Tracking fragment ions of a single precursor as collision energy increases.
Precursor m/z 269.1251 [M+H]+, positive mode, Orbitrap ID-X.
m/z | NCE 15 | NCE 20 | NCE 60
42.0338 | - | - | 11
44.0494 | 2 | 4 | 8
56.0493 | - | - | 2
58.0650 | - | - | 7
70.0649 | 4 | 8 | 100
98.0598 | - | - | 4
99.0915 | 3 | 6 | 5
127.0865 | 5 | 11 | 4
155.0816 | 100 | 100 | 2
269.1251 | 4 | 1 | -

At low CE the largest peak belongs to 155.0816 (C7H11N2O2+); by high CE, 70.0649 (C4H8N+) is largest.
{"formula": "C11H16N4O4", "smiles": "N1(C(C)CN2CC(=O)NC(=O)C2)CC(=O)NC(=O)C1", "name": "Dexrazoxane"}
